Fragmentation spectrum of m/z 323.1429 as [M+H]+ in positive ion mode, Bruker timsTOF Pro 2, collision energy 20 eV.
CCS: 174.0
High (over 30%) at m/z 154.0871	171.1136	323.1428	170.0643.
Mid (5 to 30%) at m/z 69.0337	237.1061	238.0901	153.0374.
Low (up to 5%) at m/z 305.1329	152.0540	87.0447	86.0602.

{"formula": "C16H22N2O3S", "smiles": "O=C(CCCNC(=O)C1CC1)NCC1OCCc2sccc21"}
